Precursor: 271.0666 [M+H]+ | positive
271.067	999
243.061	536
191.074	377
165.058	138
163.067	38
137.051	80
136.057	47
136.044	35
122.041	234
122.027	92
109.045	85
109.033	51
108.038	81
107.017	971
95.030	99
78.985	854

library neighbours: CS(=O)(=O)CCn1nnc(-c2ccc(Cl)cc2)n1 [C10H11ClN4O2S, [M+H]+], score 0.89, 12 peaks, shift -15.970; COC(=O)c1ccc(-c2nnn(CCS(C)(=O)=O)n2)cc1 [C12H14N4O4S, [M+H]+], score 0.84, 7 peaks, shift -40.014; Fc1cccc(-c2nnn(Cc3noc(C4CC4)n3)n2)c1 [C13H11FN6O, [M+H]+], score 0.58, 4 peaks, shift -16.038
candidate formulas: C12H15ClN2OS (-0.1 ppm), C11H15N2O2PS (+0.5 ppm), C10H11FN4O2S (+2.4 ppm), C9H16ClFN2O2S (-4.4 ppm), C7H9F3N4O4 (+6.4 ppm); 33 CHNOPSFCl formulas within 10 ppm
formula: C10H11FN4O2S
groups: sulfone, benzene ring, aryl fluoride
smiles: O=S(C)(=O)CCn1nnc(-c2cccc(F)c2)n1
instrument: Bruker timsTOF Pro 2
collision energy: 20/40/60 eV combined
